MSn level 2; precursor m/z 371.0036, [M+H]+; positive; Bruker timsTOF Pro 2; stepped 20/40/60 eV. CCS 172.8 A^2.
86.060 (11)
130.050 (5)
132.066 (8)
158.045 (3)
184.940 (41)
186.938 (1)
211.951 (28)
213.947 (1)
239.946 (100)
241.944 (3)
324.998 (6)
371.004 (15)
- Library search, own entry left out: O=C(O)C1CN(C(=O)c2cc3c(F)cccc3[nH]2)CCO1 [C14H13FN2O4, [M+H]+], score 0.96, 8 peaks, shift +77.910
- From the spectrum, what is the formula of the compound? C14H12BrFN2O4
- Assign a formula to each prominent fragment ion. 324.998 C13H11BrFN2O2+, 239.946 C9H4BrFNO+, 211.951 C8H4BrFN+, 132.066 C5H10NO3+, 86.060 C4H8NO+
- What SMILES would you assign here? N1(C(=O)c2cc3c(F)cc(Br)cc3[nH]2)CCOC(C(=O)O)C1
- Compound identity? 4-(6-bromo-4-fluoro-1H-indole-2-carbonyl)morpholine-2-carboxylic acid
